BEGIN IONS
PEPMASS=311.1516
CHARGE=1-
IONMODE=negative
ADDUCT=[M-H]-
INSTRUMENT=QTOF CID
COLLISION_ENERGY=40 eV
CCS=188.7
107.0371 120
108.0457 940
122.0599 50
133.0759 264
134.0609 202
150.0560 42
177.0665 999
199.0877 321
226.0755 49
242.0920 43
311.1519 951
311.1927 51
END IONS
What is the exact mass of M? 312.1586. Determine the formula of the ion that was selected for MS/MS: C17H19N4O2-. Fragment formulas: 177.0665 C9H9N2O2-, 133.0759 C8H9N2-, 108.0457 C6H6NO-. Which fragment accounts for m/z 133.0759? C8H9N2-. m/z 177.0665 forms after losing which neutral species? C8H10N2. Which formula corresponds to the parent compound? C17H20N4O2. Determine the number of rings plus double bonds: 10. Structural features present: amide; pyridine; piperazine. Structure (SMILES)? Cc1ccnc(N2CCN(C(=O)c3cc(C)nc(O)c3)CC2)c1.
